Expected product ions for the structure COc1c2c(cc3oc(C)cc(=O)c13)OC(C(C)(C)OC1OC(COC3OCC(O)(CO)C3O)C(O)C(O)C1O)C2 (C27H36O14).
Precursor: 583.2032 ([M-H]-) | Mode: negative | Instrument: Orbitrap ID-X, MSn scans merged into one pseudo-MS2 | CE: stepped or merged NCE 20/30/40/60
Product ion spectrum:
strong (>30%): 59.014 [C2H3O2-] 89.024 [C3H5O3-] 149.045 [C5H9O5-] 271.097 [C16H15O4-]
medium (5-30%): 71.013 [C3H3O2-] 73.029 [C3H5O2-] 99.008 [C4H3O3-] 101.024 [C4H5O3-] 113.024 [C5H5O3-] 131.034 [C5H7O4-] 191.056 [C7H11O6-] 239.071 [C15H11O3-] 255.066 [C15H11O4-] 583.202 [C27H35O14-]
weak (<5%): 256.074 [C15H12O4-]
